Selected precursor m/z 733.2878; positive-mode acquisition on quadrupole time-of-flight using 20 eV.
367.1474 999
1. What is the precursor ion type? [2M+H]+
2. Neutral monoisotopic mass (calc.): 366.1391
3. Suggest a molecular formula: C18H20F2N2O4
